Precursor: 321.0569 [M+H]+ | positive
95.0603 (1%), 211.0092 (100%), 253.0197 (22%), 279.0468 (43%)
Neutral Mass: 320.0499
Formula: C14H13ClN4OS
Precursor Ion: C14H14ClN4OS+
Neutral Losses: C2H2O (ketene) to 279.0468
Smiles: CC(=O)N(CCn1cccn1)c1nc2c(Cl)cccc2s1
Instrument: Orbitrap ID-X
Collision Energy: NCE 30
